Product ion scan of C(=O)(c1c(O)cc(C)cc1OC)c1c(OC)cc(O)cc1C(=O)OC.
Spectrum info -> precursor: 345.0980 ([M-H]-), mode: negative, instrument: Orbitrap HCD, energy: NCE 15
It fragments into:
mz,intensity,formula
181.0505,100,C9H9O4-
313.0701,25,C17H13O6-
345.0957,12,C18H17O7-
